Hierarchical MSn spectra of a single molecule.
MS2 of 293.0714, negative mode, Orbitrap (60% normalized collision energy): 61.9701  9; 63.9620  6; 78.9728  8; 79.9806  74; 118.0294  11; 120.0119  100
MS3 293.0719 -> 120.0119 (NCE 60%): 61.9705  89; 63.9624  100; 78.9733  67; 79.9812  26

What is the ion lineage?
C12H13N4O3S- -(C9H7N3O)-> C3H6NO2S-
Note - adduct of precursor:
[M-H]-
Predicted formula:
C12H14N4O3S
Putative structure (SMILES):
O=S(=O)(NCc1cn(-c2ccc(O)cc2)nn1)C1CC1
